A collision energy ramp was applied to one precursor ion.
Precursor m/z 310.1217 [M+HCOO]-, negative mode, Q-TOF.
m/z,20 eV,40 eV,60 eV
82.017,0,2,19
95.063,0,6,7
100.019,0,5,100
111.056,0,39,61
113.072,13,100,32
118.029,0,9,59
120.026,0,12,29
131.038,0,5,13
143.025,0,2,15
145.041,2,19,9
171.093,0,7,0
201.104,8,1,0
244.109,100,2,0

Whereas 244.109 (C13H14N3O2-) is the most intense fragment under gentle conditions, 100.019 (C7H2N-) prevails under harsh ones.
- Determine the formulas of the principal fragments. 244.109 C13H14N3O2-, 145.041 C8H5N2O-, 143.025 C8H3N2O-, 131.038 C8H5NO-, 120.026 C7H3FN-, 113.072 C5H9N2O-, 111.056 C5H7N2O-, 100.019 C7H2N-
- What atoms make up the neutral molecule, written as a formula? C13H16FN3O2
- Putative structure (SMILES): CCC(CO)NC(=O)NCc1cc(C#N)ccc1F
- Compound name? 1-[(5-cyano-2-fluorophenyl)methyl]-3-(1-hydroxybutan-2-yl)urea
